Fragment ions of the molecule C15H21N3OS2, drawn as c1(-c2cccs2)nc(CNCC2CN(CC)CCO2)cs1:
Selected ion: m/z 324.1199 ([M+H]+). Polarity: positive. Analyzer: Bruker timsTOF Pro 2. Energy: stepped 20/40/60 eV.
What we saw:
strong (>30%): 179.994 324.121
medium (5-30%): 70.995 102.092 110.006 114.092 128.107 152.983 181.991
weak (<5%): 84.081 86.097 126.091 211.036
